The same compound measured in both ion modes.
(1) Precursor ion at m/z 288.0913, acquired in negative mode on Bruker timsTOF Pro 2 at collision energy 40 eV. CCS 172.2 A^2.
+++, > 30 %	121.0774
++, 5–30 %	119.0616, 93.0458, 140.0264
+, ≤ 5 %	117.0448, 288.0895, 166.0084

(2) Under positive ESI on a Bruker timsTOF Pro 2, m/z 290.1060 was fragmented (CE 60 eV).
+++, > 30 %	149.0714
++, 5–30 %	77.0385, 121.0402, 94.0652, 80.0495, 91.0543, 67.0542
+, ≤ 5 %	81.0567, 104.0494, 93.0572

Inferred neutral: 289.0986 from 288.0913 as [M-H]-, 289.0987 from 290.1060 as [M+H]+
Question: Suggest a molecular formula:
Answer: C15H16ClN3O
Question: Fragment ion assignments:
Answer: from the [M+H]+ precursor, 149.0714 C8H9N2O+, 121.0402 C6H5N2O+, 104.0494 C7H6N+, 91.0543 C7H7+, 77.0385 C6H5+
Question: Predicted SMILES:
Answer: Cc1ccc(NC(=O)c2[nH]nc3c2CCCC3)cc1Cl
